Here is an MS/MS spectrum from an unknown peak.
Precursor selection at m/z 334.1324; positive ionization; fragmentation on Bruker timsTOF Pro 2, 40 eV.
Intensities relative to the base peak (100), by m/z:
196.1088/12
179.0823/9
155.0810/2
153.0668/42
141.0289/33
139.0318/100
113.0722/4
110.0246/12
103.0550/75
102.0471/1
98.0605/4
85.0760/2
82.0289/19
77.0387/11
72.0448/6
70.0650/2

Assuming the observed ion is [M+H]+, M is 334.1324 - 1.0073 = 333.1251 Da.
Accurate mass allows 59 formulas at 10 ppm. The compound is C17H20ClN3O2 (+2.2 ppm, 9 rings plus double bonds).
Subformula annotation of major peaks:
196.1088 C9H14N3O2+, loss of C8H7Cl
179.0823 C9H11N2O2+, loss of C8H10ClN
153.0668 C7H9N2O2+, loss of C10H12ClN
139.0318 C8H8Cl+, loss of C9H13N3O2
110.0246 C5H4NO2+, loss of C12H17ClN2
103.0550 C8H7+, loss of C9H14ClN3O2
82.0289 C4H4NO+, loss of C13H17ClN2O
77.0387 C6H5+, loss of C11H16ClN3O2; phenyl
72.0448 C3H6NO+, loss of C14H15ClN2O
Pretty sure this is Cc1cc(C(=O)N2CCN(C(C)c3cccc(Cl)c3)CC2)on1 - formula checks out as C17H20ClN3O2.
